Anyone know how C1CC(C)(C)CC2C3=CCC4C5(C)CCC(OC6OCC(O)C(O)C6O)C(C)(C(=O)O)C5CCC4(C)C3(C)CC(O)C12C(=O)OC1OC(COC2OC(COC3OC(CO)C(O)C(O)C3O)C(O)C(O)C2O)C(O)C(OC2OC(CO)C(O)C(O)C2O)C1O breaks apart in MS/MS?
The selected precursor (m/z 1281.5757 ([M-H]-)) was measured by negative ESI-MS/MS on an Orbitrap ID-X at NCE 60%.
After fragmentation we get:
large [30-100%]: 59.0134 [C2H3O2-], 71.0135 [C3H3O2-], 89.0241 [C3H5O3-]
